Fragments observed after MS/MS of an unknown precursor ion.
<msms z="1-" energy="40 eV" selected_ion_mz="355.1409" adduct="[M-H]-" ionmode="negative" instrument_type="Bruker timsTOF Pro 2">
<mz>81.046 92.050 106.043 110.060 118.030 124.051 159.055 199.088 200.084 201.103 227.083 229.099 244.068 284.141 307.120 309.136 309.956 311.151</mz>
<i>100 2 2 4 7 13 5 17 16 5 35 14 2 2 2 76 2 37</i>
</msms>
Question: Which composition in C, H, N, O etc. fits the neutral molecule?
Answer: C18H20N4O4
Question: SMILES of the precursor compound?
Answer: Cn1cncc1C(=O)Nc1cccc(C(=O)N2CCCCC2C(=O)O)c1
Question: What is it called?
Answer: 1-[3-(1-methyl-1H-imidazole-5-amido)benzoyl]piperidine-2-carboxylic acid
